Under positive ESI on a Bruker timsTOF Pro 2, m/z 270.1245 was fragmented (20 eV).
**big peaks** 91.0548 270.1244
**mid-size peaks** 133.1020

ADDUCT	[M+H]+
CANDIDATE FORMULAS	C8H15N9S (+0.4 ppm), C10H18F3N3S (-0.5 ppm), C15H15N3O2 (+3.0 ppm), C10H16ClN7 (+6.1 ppm), C8H12FN9O (+8.7 ppm); 18 CHNOPSFCl formulas within 10 ppm
FORMULA	C15H15N3O2
SMILES	CCC(Cc1ccccc1)c1nc(-c2cocn2)no1
